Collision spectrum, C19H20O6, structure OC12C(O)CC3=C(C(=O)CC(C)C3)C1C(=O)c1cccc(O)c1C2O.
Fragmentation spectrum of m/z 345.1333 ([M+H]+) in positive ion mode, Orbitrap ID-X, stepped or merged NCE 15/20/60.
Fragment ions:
mz;intensity;ion
309.1122;100;C19H17O4+
283.0965;59;C17H15O4+
327.1227;50;C19H19O5+
345.1332;27;C19H21O6+
69.0334;15;C4H5O+
291.1018;11;C19H15O3+
281.1174;10;C18H17O3+
149.0233;9;C8H5O3+
221.0599;9;C15H9O2+
263.1064;7;C18H15O2+
239.0702;7;C15H11O3+
245.0961;7;
235.1118;6;
193.0649;5;C14H9O+
299.1279;5;C18H19O4+
165.0699;5;
202.0777;5;
248.0830;4;C17H12O2+
211.0755;4;C14H11O2+
217.1012;4;
